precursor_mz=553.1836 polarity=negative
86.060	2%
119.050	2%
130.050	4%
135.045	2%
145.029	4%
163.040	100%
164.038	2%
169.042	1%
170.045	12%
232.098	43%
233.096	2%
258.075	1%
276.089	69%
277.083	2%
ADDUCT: [2M-H]-
NEUTRAL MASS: 277.0950
FORMULA: C14H15NO5
PRECURSOR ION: C28H29N2O10-
SMILES: c12ccccc1CC(C(=O)N1CCOCC1C(=O)O)O2
INSTRUMENT: Bruker timsTOF Pro 2
COLLISION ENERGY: 40 eV
CCS: 228.0
